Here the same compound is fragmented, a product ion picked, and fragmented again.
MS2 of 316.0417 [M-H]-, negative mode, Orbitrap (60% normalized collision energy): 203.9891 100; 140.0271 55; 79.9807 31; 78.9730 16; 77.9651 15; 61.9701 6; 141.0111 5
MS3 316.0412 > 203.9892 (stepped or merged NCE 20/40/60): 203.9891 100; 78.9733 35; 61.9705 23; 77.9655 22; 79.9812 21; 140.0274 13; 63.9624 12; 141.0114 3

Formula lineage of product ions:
C13H15ClNO4S- -(C6H8O2)-> C7H7ClNO2S-
1. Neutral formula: C13H16ClNO4S
2. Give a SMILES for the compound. c1cc(Cl)cc(C)c1S(=O)(=O)NCC1(C(=O)O)CCC1
